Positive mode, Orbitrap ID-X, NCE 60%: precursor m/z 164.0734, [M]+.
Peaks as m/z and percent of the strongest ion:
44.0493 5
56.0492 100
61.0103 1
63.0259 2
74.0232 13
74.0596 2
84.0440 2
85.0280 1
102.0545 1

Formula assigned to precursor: C6H14NO2S+
Major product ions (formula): 74.0232 C2H4NO2+, 56.0492 C3H6N+, 44.0493 C2H6N+
What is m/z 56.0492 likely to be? C3H6N+
What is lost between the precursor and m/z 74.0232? C4H10S
What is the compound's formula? C6H14NO2S+
Which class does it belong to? Amino acids, peptides, and analogues
Assign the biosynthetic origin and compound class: Amino acids and Peptides > Small peptides
Anyone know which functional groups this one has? carboxylic acid, primary amine
Write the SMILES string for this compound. C[S+](C)CCC(N)C(=O)O
Identify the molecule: S-Methyl-L-methionine
